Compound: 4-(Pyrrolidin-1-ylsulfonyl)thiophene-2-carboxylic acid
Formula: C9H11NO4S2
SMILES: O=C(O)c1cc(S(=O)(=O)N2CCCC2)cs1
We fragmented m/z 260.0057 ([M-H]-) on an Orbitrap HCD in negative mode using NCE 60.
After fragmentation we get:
BIG PEAKS	82.9955 [C4H3S-]
MID-SIZE PEAKS	56.9799, 63.9619 [O2S-], 64.9698 [HO2S-], 80.9799 [C4HS-], 146.9574 [C4H3O2S2-]
SMALL PEAKS	81.9877 [C4H2S-], 134.0275 [C4H8NO2S-]
